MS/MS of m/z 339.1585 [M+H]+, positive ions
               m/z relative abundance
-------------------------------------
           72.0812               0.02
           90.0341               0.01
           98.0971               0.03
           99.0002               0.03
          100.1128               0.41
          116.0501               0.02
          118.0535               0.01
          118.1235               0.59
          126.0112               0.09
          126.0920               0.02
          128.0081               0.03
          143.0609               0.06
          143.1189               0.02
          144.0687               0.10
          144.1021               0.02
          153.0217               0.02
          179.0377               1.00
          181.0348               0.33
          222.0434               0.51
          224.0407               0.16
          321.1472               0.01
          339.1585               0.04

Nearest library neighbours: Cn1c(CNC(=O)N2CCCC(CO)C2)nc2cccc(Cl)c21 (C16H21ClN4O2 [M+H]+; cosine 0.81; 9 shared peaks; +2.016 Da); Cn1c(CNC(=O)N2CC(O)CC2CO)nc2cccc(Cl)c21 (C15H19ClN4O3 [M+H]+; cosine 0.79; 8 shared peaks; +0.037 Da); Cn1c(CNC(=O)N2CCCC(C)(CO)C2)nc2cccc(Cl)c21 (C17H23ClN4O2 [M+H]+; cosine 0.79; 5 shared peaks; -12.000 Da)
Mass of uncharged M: 338.1510
Candidate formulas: C13H26N2O6S (+0.2 ppm), C16H23ClN4O2 (+0.8 ppm), C8H21F3N6O5 (-3.9 ppm); 53 CHNOPSFCl formulas within 10 ppm
Molecular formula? C16H23ClN4O2
Rings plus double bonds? 7
Tentative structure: CCN(CC(C)(C)O)C(=O)NC(C)c1nc2cc(Cl)ccc2[nH]1
MS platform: Bruker timsTOF Pro 2
Which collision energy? stepped 20/40/60 eV
Collision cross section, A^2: 184.2
